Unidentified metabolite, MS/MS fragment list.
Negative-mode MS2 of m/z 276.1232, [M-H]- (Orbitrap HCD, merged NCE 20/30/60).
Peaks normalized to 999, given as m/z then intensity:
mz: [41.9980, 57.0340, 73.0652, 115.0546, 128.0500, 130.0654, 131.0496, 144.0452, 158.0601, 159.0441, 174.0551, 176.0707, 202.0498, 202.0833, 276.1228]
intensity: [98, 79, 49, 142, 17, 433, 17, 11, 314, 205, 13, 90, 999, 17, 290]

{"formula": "C15H19NO4", "smiles": "CC(C)(C)OC(=O)N1Cc2ccccc2CC1C(=O)O", "name": "Boc-D-Tic-OH"}
